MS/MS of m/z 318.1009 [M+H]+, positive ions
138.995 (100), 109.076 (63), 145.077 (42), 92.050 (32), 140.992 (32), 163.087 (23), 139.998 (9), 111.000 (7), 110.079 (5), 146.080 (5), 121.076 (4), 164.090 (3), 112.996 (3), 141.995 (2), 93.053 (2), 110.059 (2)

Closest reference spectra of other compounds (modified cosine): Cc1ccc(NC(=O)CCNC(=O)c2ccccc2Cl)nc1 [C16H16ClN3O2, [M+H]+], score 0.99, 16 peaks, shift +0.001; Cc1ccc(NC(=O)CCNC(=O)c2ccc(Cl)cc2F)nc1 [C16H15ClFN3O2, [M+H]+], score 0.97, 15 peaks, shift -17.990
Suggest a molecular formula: C16H16ClN3O2
What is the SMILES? Cc1ccc(NC(=O)CCNC(=O)c2ccc(Cl)cc2)nc1
Which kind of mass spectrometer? Bruker timsTOF Pro 2
CE: 40 eV
CCS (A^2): 176.4
